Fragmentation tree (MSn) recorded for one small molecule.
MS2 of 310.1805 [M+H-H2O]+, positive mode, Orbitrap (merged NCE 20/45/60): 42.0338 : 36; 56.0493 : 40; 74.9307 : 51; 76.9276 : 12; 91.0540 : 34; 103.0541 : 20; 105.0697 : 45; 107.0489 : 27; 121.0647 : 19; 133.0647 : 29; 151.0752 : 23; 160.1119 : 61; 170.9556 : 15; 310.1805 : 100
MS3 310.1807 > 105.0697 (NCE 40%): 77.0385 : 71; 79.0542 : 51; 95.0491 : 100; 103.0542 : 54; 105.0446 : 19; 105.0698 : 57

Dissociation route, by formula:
C20H24NO2+ -(C12H15NO2)-> C8H9+
Formula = C20H25NO3
Class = Phenylpiperidines
Name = Traxoprodil
Smiles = c1(C(O)C(C)N2CCC(O)(c3ccccc3)CC2)ccc(O)cc1
